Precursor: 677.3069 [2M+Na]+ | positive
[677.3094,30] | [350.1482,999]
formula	C18H21N3O3
precursor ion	C36H42N6NaO6+
fragments	350.1482 C18H21N3NaO3+
instrument	Bruker timsTOF Pro 2
collision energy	20 eV
ccs	262.3
